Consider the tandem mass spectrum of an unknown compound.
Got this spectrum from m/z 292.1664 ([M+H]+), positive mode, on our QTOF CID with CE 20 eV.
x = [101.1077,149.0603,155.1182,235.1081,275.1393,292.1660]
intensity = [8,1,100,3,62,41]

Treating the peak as [M+H]+ leaves a neutral of 292.1664 - 1.0073 = 291.1591 Da.
At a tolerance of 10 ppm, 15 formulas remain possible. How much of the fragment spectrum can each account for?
C8H21N9OS +0.5 ppm, 100%
C15H21N3O3 +2.9 ppm, 100%
C10H22ClN7O +5.8 ppm, 100%
C9H22N7O2P +6.4 ppm, 99%
Rather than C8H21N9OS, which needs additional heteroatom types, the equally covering C15H21N3O3 is selected (+2.9 ppm, RDBE 7).
What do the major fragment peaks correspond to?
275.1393 C15H19N2O3+, loss of ammonia (H3N)
155.1182 C8H15N2O+, loss of C7H7NO2
101.1077 C5H13N2+, loss of C10H9NO3
Cleavage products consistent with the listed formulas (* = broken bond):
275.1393 *C(=O)c1ccc(OCCC(=O)N2CCNC(C)C2)cc1
155.1182 *CCC(=O)N1CCNC(C)C1
101.1077 *N1CCNC(C)C1
The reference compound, c1cc(OCCC(=O)N2CCNC(C)C2)ccc1C(N)=O, has the formula C15H21N3O3.
